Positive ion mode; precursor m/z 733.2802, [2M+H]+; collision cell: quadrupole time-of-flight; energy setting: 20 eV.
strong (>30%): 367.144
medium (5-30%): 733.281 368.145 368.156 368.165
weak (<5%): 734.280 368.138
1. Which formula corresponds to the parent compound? C16H22N4O4S
